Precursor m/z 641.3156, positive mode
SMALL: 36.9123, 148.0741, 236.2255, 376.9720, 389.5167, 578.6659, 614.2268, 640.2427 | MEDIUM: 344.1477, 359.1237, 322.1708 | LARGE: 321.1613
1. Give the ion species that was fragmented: [2M+H]+
2. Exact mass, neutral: 320.1536
3. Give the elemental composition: C17H21FN2O3
4. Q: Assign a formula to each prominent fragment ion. 321.1613 C17H22FN2O3+
5. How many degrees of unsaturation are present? 8
6. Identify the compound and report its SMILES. O=C(O)C1CCCN(C(=O)NC2CC(c3cccc(F)c3)C2)C1
7. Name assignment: (3S)-1-{[(1r,3r)-3-(3-fluorophenyl)cyclobutyl]carbamoyl}piperidine-3-carboxylic acid
8. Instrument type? Bruker timsTOF Pro 2
9. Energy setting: 20 eV
10. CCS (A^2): 232.9
